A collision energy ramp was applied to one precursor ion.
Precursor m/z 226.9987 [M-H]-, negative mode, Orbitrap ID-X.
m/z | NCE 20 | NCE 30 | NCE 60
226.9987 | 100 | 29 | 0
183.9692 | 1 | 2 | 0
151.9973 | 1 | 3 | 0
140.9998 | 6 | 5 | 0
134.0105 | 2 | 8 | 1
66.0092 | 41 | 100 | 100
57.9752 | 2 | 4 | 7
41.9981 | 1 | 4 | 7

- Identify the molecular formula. C5H4N6O3S
- Name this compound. Riamilovir
- Propose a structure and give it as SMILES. CSc1nc2nnc([N+](=O)[O-])c(=O)n2[nH]1
